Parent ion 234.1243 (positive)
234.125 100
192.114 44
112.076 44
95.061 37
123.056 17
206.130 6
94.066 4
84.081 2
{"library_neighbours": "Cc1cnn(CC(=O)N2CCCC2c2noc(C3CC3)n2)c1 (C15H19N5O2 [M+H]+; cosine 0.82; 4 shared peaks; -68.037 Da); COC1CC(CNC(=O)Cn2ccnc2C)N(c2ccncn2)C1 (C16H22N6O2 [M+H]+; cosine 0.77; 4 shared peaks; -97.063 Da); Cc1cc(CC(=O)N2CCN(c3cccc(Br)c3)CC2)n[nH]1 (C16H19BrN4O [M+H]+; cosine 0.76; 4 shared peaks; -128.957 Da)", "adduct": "[M+H-CH3OH]+", "formula": "C13H19N3O3", "precursor_ion": "C12H16N3O2+", "neutral_losses": "CO (carbon monoxide) to 206.130", "groups": "amide, alcohol, methoxy, piperidine, pyrazole", "smiles": "N1(C(=O)C(OC)c2cnn(C)c2)CCC2CC2(O)C1", "name": "rac-1-[(1R,6R)-1-hydroxy-3-azabicyclo[4.1.0]heptan-3-yl]-2-methoxy-2-(1-methyl-1H-pyrazol-4-yl)ethan-1-one", "instrument": "Bruker timsTOF Pro 2", "collision_energy": "20 eV", "ccs": "154.0"}
